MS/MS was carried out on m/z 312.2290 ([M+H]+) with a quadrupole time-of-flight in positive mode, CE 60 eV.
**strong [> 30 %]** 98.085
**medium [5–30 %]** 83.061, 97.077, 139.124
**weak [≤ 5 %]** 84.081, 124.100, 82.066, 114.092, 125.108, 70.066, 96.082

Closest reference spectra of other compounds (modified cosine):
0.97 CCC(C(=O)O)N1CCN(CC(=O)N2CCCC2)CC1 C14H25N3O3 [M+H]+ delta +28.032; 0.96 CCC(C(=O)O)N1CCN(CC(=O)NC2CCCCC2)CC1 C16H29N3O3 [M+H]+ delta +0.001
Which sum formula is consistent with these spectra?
C16H29N3O3
Formula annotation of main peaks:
139.124 C8H15N2+, 98.085 C5H10N2+, 97.077 C5H9N2+, 84.081 C5H10N+, 83.061 C4H7N2+
Anyone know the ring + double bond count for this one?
4
Give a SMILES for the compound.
CCC(C(=O)O)N1CCN(CC(=O)N2CCCCCC2)CC1
